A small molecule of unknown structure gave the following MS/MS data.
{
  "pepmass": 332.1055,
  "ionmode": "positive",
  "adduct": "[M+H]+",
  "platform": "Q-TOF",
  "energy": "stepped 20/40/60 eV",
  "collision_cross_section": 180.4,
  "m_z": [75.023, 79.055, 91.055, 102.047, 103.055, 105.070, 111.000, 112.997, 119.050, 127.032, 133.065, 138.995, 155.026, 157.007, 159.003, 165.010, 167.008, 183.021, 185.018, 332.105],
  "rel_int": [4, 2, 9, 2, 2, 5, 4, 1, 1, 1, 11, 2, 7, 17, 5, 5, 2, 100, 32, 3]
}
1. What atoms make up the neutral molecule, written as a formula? C18H18ClNO3
2. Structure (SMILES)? OC1Cc2ccccc2C1NCc1cc(Cl)c2c(c1)OCCO2
